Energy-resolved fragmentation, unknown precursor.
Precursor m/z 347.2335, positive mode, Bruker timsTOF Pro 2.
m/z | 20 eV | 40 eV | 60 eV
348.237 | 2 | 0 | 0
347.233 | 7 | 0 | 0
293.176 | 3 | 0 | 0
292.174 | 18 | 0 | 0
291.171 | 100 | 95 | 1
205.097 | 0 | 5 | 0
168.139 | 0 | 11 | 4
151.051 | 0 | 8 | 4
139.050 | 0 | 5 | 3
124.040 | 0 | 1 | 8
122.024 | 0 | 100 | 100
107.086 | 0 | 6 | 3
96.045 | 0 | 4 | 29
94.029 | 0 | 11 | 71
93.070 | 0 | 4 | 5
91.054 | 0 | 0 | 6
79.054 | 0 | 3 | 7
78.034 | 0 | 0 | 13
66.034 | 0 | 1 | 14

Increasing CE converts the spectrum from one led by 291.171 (C16H23N2O3+) to one led by 122.024 (C6H4NO2+).
ADDUCT	[M+H]+
FORMULA	C20H30N2O3
SMILES	CCC(C)Oc1cc(C(=O)N2CCC(C3CCOCC3)CC2)ccn1
